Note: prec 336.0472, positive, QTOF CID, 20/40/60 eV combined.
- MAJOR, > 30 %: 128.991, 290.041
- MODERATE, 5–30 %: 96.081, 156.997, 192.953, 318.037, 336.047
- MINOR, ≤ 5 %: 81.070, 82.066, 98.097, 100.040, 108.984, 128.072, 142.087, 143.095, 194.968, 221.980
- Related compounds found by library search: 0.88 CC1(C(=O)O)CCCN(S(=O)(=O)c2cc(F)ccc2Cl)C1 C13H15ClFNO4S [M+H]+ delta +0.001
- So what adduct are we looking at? [M+H]+
- Exact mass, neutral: 335.0394
- Formulas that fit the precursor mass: C13H15ClFNO4S (+1.5 ppm), C9H15ClFNO9 (-6.0 ppm), C10H10F5NO6 (-8.7 ppm); 95 CHNOPSFCl formulas within 10 ppm
- Write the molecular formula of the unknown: C13H15ClFNO4S
- Annotate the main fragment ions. 318.037 C13H14ClFNO3S+; 290.041 C12H14ClFNO2S+; 192.953 C6H3ClFO2S+; 128.991 C6H3ClF+; 96.081 C6H10N+
- List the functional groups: carboxylic acid, sulfonamide, benzene ring, piperidine, aryl fluoride, aryl chloride
- Translate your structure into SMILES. CC1CN(S(=O)(=O)c2cc(F)cc(Cl)c2)CCC1C(=O)O
